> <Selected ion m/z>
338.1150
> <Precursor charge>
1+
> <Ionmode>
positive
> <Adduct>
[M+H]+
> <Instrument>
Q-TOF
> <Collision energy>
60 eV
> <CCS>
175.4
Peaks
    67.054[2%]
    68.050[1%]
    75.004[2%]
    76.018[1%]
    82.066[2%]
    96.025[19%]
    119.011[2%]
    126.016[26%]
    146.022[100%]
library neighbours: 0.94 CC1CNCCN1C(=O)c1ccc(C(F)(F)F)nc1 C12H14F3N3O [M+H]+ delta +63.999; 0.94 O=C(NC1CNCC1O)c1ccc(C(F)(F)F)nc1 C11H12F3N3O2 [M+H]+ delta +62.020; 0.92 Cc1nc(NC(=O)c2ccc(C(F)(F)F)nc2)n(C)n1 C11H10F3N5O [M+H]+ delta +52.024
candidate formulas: C13H18F3N3O2S (+1.6 ppm), C10H17ClFN7O3 (+3.5 ppm), C15H19ClF3NO2 (+6.2 ppm), C15H17ClFN5O (-8.4 ppm); 69 CHNOPSFCl formulas within 10 ppm
formula: C13H18F3N3O2S
fragments: 146.022 C6H3F3N+
smiles: CN(C)C(CNS(=O)(=O)c1ccc(C(F)(F)F)nc1)C1CC1
name: N-[2-cyclopropyl-2-(dimethylamino)ethyl]-6-(trifluoromethyl)pyridine-3-sulfonamide
